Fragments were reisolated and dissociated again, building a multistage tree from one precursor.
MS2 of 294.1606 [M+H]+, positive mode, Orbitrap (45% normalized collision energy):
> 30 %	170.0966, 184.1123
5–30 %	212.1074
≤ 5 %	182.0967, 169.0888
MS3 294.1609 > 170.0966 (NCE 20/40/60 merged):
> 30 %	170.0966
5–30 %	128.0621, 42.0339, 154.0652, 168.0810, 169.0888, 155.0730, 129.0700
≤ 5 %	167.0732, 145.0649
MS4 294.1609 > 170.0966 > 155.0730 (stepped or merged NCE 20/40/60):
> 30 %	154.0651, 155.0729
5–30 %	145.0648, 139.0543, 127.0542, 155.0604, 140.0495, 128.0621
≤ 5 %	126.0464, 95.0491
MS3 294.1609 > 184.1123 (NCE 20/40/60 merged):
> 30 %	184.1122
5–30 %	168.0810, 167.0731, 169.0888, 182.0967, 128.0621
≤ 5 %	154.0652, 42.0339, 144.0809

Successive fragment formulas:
C18H20N3O+ -(C6H8N2O)-> C12H12N+ -(CH3)-> C11H9N+
C18H20N3O+ -(C5H6N2O)-> C13H14N+
Question: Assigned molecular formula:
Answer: C18H19N3O
Question: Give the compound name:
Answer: ondansetron
Question: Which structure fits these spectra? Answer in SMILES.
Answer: c1cnc(C)n1CC1CCc2c(c3ccccc3n2C)C1=O
